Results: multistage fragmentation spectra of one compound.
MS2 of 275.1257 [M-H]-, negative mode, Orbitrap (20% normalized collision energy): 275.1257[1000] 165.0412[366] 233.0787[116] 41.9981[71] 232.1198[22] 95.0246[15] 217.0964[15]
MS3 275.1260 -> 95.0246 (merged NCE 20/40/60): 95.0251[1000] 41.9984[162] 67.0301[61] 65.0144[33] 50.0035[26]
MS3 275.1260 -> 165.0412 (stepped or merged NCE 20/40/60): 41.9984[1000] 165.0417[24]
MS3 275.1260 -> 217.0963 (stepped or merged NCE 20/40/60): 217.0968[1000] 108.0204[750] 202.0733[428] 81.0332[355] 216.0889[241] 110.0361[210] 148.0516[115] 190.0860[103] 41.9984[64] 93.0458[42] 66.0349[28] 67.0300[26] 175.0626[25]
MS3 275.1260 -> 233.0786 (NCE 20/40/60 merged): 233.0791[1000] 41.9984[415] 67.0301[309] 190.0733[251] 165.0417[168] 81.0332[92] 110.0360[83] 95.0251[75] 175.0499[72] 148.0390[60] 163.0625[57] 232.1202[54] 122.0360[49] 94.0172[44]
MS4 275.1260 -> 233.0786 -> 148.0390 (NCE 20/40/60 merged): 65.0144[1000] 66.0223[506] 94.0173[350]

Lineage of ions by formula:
C12H15N6O2- -(C8H12N4O)-> C4H3N2O-
C12H15N6O2- -(C6H10N2)-> C6H5N4O2-
C12H15N6O2- -(C2H4NO)-> C10H11N5O-
C12H15N6O2- -(C3H6)-> C9H9N6O2- -(C3H5N2O)-> C6H4N4O-
{"formula": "C12H16N6O2", "smiles": "CC(C)n1nccc1C(=O)Nc1cnn(CC(N)=O)c1", "name": "N-[1-(carbamoylmethyl)-1H-pyrazol-4-yl]-1-(propan-2-yl)-1H-pyrazole-5-carboxamide"}
